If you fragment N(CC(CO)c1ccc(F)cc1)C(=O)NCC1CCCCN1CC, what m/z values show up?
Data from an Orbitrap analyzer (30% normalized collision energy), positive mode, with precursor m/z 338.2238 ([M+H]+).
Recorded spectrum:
# peak_mz	rel. int.	Annotation
67.0539	0.03	C5H7+
109.1008	0.03	C8H13+
126.1274	0.22	C8H16N+
141.1019	0.02	C7H13N2O+
143.1541	0.26	C8H19N2+
169.1335	1.00	C9H17N2O+
192.1135	0.03	C10H14N3O+
338.2248	0.08	C18H29FN3O2+
